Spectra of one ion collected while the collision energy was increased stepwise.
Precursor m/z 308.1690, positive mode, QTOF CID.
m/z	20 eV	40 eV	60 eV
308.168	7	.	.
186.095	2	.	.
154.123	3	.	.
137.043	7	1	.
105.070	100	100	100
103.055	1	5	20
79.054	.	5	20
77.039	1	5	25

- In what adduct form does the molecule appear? [M+H]+
- Key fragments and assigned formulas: 105.070 C8H9+, 103.055 C8H7+, 79.054 C6H7+, 77.039 C6H5+
- Anyone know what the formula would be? C17H25NO2S
- Write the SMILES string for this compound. c1cccc(CS(=O)C(C)C(=O)NC2CCCCC2)c1C
